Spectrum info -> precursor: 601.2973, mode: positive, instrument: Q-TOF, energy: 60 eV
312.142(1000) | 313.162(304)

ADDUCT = [2M+Na]+
FORMULA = C14H19N5O2
